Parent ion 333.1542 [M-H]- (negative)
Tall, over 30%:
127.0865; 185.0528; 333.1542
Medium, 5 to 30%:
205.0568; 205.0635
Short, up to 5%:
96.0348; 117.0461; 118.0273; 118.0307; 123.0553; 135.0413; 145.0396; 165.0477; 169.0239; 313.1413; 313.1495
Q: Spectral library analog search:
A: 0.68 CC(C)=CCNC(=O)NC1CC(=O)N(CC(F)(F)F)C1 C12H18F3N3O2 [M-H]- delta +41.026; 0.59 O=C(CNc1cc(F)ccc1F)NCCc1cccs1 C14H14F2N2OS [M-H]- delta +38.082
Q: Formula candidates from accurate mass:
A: C14H21F3N4O2 (-0.6 ppm), C19H26O3S (+3.6 ppm), C11H23ClN8O2 (-5.3 ppm), C10H17F3N10 (+7.5 ppm), C12H23FN6O2S (+8.2 ppm); 37 CHNOPSFCl formulas within 10 ppm
Q: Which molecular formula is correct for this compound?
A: C14H21F3N4O2
Q: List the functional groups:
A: lactam; secondary amine; urea; piperidine; piperazine; pyrrolidine; trifluoromethyl
Q: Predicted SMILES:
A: CCN1CCN(C(=O)NCC23CNCC2(C(F)(F)F)C3)CC1=O
Q: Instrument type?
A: Bruker timsTOF Pro 2
Q: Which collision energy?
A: stepped 20/40/60 eV
Q: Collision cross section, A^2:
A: 176.2
